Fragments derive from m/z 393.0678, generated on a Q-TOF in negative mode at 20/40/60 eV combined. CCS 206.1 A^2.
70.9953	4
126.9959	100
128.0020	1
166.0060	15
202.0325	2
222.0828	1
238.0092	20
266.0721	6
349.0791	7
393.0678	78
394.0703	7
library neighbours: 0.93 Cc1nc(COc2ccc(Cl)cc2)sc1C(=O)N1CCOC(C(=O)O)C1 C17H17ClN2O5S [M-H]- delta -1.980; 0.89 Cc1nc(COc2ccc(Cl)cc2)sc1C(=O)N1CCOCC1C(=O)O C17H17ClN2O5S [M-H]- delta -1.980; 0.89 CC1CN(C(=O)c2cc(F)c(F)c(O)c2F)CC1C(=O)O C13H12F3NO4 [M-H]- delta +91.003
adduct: [M-H]-
formula: C18H19ClN2O4S
fragments: 349.0791 C17H18ClN2O2S-; 238.0092 C11H9ClNOS-; 126.9959 C6H4ClO-
smiles: C1CC(C)(C(=O)O)CN1C(=O)c1sc(COc2ccc(Cl)cc2)nc1C
